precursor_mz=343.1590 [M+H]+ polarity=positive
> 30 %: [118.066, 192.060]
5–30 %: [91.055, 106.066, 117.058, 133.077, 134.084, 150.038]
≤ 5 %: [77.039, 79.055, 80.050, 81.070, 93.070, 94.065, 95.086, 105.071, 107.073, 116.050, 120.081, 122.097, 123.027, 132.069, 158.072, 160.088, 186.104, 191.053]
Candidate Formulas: C18H22N4OS (+0.9 ppm), C15H29ClFO3P (-2.8 ppm), C15H20F2N4O3 (+4.0 ppm); 55 CHNOPSFCl formulas within 10 ppm
Formula: C18H22N4OS
Fragments: 192.060 C9H10N3S+, 118.066 C8H8N+, 91.055 C7H7+
Diagnostic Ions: 77.039 = phenyl
Smiles: Cc1ccc(-c2nnc(SCCCC3(C#N)CCOCC3)[nH]2)cc1
Name: 4-(3-{[5-(4-methylphenyl)-4H-1,2,4-triazol-3-yl]sulfanyl}propyl)oxane-4-carbonitrile
Instrument: Bruker timsTOF Pro 2
Collision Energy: 60 eV
Ccs: 185.3
